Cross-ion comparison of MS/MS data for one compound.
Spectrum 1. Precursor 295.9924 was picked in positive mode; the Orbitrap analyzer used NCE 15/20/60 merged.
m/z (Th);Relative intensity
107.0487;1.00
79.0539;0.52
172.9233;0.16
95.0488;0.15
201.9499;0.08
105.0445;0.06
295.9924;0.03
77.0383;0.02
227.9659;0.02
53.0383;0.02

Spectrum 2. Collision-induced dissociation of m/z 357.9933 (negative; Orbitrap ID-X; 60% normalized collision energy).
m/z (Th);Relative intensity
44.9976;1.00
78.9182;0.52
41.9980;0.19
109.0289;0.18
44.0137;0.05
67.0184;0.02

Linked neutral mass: 312.9957 from 295.9924 as [M+H-H2O]+; 312.9951 from 357.9933 as [M+HCOO]-
Which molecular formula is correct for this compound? C12H12BrNO4. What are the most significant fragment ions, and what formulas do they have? from the [M+HCOO]- precursor, 109.0289 C6H5O2-, 78.9182 Br-, 44.0137 CH2NO-, 41.9980 CNO-. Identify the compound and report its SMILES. O=C(NCCC(O)c1ccco1)c1ccc(Br)o1.
